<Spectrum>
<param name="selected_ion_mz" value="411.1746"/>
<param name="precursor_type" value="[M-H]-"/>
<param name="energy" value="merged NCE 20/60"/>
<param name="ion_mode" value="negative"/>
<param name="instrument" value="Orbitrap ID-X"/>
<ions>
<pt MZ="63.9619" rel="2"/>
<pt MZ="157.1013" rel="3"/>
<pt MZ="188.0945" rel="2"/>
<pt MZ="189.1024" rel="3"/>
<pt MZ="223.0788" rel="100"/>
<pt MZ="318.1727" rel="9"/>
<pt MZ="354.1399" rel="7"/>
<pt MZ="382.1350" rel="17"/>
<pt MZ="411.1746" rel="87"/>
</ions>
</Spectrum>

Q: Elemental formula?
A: C23H28N2O3S
Q: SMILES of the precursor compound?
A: CCN1C(=O)CCc2cc(NS(=O)(=O)c3ccc(C4CCCCC4)cc3)ccc21
Q: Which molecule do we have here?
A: 4-CYCLOHEXYL-N-(1-ETHYL-2-OXO-1,2,3,4-TETRAHYDROQUINOLIN-6-YL)BENZENE-1-SULFONAMIDE
